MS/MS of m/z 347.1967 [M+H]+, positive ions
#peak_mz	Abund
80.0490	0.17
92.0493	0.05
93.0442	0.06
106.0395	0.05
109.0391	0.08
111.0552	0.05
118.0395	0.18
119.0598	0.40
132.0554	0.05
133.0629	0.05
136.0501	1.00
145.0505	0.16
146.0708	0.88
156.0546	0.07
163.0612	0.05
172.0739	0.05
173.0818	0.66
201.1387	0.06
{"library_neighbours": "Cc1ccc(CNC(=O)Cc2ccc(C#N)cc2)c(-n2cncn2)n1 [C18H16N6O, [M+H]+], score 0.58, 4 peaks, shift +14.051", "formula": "C20H22N6", "smiles": "CC(C)(C)c1nc2ccccc2n1C1CN(c2nccn3nccc23)C1", "instrument": "Orbitrap ID-X", "collision_energy": "60% (normalized)"}
